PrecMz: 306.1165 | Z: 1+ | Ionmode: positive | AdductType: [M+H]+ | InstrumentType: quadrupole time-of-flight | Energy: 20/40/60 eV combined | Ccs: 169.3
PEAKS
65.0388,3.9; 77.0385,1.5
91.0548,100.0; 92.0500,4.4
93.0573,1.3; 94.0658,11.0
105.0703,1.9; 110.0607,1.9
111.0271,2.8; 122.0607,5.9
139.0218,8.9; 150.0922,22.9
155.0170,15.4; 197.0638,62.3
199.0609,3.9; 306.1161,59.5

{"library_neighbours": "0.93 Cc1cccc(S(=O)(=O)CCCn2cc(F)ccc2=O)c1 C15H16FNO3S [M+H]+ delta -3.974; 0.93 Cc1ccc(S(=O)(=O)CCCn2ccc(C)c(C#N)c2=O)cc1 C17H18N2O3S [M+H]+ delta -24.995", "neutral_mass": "305.1086", "formula": "C16H19NO3S", "fragments": "197.0638 C10H13O2S+; 155.0170 C7H7O2S+; 150.0922 C9H12NO+; 94.0658 C6H8N+; 91.0548 C7H7+", "groups": "sulfone; benzene ring; pyridine", "smiles": "Cc1cccc(S(=O)(=O)CCCn2ccc(C)cc2=O)c1"}
